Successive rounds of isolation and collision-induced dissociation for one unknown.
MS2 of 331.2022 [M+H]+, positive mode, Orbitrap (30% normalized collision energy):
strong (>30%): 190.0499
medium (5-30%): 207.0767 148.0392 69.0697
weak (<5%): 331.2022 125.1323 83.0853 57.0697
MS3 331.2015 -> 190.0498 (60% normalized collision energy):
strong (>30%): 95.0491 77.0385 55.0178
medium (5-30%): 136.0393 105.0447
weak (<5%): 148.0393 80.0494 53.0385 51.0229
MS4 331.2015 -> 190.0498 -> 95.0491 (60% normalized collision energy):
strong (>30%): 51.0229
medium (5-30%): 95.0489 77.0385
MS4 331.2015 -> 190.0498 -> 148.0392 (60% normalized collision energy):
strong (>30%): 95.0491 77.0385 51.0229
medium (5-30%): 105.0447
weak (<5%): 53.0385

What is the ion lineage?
C19H27N2O3+ -(C9H19N)-> C10H8NO3+ -(C4HNO2)-> C6H7O+
C19H27N2O3+ -(C9H19N)-> C10H8NO3+ -(C2H2O)-> C8H6NO2+
{"formula": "C19H26N2O3", "smiles": "CC1CC(NC(=O)CCn2c(=O)oc3ccccc32)CC(C)(C)C1", "name": "3-(2-oxo-1,3-benzoxazol-3(2H)-yl)-N-(3,3,5-trimethylcyclohexyl)propanamide"}
